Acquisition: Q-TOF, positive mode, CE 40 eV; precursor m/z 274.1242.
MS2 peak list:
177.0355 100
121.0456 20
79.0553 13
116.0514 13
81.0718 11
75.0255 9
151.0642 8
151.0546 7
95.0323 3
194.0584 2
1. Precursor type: [M+H-NH3]+
2. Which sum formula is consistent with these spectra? C16H19FN2O2
3. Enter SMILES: Cc1ccc(F)c2oc(C(=O)NC3(CN)CCCC3)cc12
